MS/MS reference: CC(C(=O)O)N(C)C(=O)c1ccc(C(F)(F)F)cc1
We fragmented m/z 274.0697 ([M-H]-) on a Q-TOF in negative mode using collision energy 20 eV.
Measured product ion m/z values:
strong (>30%): 145.027 [C7H4F3-]
medium (5-30%): 228.064 [C11H9F3NO-] 274.071 [C12H11F3NO3-]
weak (<5%): 202.085 [C10H11F3N-] 210.073 [C11H10F2NO-] 230.080 [C11H11F3NO-]
CCS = 159.8
